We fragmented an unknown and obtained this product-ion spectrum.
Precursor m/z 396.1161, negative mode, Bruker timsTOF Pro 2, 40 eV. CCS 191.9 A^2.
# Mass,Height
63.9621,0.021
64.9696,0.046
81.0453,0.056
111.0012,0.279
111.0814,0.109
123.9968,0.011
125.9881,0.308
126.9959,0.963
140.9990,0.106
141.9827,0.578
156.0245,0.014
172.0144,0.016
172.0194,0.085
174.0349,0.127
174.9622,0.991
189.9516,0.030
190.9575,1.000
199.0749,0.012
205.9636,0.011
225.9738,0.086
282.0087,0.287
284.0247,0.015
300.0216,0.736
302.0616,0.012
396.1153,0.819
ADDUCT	[M-H]-
FORMULA	C18H24ClN3O3S
SMILES	Cn1cncc1CNS(=O)(=O)c1cc(Cl)ccc1OCC1CCCCC1
